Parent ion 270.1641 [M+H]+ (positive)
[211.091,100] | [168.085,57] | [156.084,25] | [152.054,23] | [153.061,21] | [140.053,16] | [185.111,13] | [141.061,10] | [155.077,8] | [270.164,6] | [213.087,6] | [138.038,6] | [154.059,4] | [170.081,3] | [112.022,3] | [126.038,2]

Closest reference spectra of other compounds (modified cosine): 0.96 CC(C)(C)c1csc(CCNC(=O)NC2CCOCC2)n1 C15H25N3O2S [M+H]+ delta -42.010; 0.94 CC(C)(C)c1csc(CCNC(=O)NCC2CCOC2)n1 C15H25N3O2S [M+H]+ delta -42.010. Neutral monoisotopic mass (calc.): 269.1562. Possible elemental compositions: C13H23N3OS (+2.4 ppm), C8H18F3N7 (-2.8 ppm), C18H20FN (-4.3 ppm); 11 CHNOPSFCl formulas within 10 ppm. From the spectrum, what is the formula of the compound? C13H23N3OS. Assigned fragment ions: 211.091 C10H15N2OS+; 185.111 C9H17N2S+; 168.085 C9H14NS+; 156.084 C8H14NS+; 153.061 C8H11NS+; 152.054 C8H10NS+; 141.061 C7H11NS+; 140.053 C7H10NS+. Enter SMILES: C(=O)(NCCc1nc(C(C)(C)C)cs1)NC(C)C. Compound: 1-[2-(4-tert-butyl-1,3-thiazol-2-yl)ethyl]-3-(propan-2-yl)urea. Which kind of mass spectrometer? Bruker timsTOF Pro 2. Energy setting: stepped 20/40/60 eV. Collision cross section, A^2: 165.0.
